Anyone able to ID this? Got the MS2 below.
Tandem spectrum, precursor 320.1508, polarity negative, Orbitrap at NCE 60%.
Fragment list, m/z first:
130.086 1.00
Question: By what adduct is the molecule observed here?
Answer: [M-H]-
Question: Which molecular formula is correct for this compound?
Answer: C17H23NO5
Question: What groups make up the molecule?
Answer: carboxylic acid; amide; benzene ring
Question: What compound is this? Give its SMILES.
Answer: CCC(C)C(NC(=O)Cc1ccc2c(c1)OCCCO2)C(=O)O
